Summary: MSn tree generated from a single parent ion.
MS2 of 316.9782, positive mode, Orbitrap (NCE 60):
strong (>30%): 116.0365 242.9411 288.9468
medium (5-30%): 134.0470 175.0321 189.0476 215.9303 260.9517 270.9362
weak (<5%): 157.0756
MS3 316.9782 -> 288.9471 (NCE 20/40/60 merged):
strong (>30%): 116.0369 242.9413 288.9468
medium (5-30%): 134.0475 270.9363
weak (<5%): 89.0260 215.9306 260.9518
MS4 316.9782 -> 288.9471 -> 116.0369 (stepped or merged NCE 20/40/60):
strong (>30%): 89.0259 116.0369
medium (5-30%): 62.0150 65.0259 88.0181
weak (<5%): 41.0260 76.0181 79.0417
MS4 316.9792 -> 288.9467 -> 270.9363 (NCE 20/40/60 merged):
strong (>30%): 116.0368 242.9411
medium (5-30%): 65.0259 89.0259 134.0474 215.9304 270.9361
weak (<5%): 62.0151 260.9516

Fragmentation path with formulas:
C10H10IN2O2+ -(C2H4)-> C8H6IN2O2+ -(CH2IO2)-> C7H4N2+
C10H10IN2O2+ -(C2H4)-> C8H6IN2O2+ -(H2O)-> C8H4IN2O+
{"adduct": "[M+H]+", "formula": "C10H9IN2O2", "smiles": "CCOC(=O)c1cccn2c(I)cnc12"}
